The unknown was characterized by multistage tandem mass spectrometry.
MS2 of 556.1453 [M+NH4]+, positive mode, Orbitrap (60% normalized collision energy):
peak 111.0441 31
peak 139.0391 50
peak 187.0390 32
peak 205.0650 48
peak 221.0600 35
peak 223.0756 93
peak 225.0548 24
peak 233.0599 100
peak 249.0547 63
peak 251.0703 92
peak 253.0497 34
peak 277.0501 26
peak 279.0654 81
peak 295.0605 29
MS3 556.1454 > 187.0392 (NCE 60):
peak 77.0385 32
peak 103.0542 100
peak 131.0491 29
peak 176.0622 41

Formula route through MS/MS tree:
C27H26NO12+ -(C16H19NO9)-> C11H7O3+
Question: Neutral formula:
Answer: C27H22O12
Question: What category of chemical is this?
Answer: 2-arylbenzofuran flavonoids
Question: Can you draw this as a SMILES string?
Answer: O=C(O)C=Cc1ccc(O)c2c1C(C(=O)OC(Cc1ccc(O)c(O)c1)C(=O)O)C(c1ccc(O)c(O)c1)O2
